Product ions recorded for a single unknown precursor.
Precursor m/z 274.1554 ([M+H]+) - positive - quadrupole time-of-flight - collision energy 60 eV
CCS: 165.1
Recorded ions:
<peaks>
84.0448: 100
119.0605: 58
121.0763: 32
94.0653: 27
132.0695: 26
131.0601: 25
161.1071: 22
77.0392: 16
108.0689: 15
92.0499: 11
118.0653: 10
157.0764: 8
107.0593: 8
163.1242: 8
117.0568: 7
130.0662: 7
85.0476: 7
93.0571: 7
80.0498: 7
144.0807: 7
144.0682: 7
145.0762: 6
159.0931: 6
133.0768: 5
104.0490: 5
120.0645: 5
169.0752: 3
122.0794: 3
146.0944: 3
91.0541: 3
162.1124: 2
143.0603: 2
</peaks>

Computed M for [M+H]+: 274.1554 - 1.0073 = 273.1481
10 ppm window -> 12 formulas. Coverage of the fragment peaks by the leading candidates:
C15H19N3O2 +1.5 ppm, 96%
C12H20FN3O3 -2.7 ppm, 62%
C8H16FN9O +7.1 ppm, 91%
C15H19N3O2 is favoured by the fragmentation data (+1.5 ppm; RDBE 8).
So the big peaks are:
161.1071 C10H13N2+, loss of C5H7NO2
132.0695 C8H8N2+, loss of C7H12NO2
131.0601 C8H7N2+, loss of C7H13NO2
121.0763 C7H9N2+, loss of C8H11NO2
119.0605 C7H7N2+, loss of C8H13NO2
108.0689 C6H8N2+, loss of C9H12NO2
94.0653 C6H8N+, loss of C9H12N2O2
84.0448 C4H6NO+, loss of C11H14N2O
77.0392 C6H5+, loss of C9H15N3O2; phenyl
Annotation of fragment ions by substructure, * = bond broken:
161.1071 *Nc1ccccc1N1CCCC1
94.0653 *Nc1ccccc1*
84.0448 *C1CCC(=O)N1
77.0392 *c1ccccc1*
Conclusion: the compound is O=C1CCC(C(=O)Nc2ccccc2N2CCCC2)N1, formula C15H19N3O2.
Isomeric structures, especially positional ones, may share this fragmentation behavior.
